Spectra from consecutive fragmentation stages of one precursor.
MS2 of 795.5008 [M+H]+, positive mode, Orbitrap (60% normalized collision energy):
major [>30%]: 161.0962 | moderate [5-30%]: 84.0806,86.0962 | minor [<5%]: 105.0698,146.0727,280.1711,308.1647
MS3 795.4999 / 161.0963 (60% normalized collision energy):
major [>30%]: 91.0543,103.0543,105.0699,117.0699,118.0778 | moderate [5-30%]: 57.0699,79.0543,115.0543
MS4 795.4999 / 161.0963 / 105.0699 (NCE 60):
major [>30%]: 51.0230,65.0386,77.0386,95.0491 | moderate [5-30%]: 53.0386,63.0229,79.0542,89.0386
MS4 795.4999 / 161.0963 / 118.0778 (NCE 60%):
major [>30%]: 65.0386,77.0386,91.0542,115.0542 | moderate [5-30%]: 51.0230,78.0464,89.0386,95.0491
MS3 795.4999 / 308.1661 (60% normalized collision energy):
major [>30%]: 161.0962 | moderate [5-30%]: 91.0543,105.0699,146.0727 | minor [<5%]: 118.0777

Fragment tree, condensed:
C43H67N6O8+, minus C32H54N6O7 gives C11H13O+, minus C3H4O gives C8H9+
C43H67N6O8+, minus C32H54N6O7 gives C11H13O+, minus C2H3O gives C9H10+
C43H67N6O8+, minus C23H45N5O6 gives C20H22NO2+
formula: C43H66N6O8
smiles: CCN(CC)CCCCC(NC(=O)C(CC(C)C)NC(=O)C(C)NC(=O)C(Cc1ccccc1)NC(=O)c1ccc(C(C)(C)C)cc1)C(=O)NC(CO)C(=O)OC
